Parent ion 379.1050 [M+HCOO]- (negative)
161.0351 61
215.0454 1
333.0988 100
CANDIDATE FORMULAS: C18H14N4O3 (+0.6 ppm), C9H20ClFN4O6 (+3.8 ppm), C17H19ClN2O3 (-4.9 ppm); 39 CHNOPSFCl formulas within 5 ppm
FORMULA: C18H14N4O3
NEUTRAL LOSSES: CH2O2 (formic acid from the adduct) to 333.0988
RDBE: 14
SMILES: CC(NC(=O)Nc1ccc2c(c1)C(=O)NC2=O)c1ccc(C#N)cc1
INSTRUMENT: Orbitrap ID-X
COLLISION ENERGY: 15% (normalized)
